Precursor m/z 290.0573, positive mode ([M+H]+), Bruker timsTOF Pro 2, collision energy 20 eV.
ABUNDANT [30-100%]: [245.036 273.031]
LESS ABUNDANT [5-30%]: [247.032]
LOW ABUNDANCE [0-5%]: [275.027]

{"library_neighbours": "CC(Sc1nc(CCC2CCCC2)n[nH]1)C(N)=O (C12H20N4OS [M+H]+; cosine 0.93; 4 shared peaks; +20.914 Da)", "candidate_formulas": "C7H16ClN3O5S (+0.4 ppm), C11H10F3N3OS (+1.2 ppm), C12H11F3NO2P (+7.2 ppm), C10H8N7O2P (+8.0 ppm), C11H5F2N7O (-8.1 ppm); 51 CHNOPSFCl formulas within 10 ppm", "formula": "C11H10F3N3OS", "fragments": "273.031 C11H8F3N2OS+; 245.036 C10H8F3N2S+", "groups": "amide, nitrile, thioether, pyridine, trifluoromethyl", "smiles": "Cc1cc(C(F)(F)F)c(C#N)c(SC(C)C(N)=O)n1"}
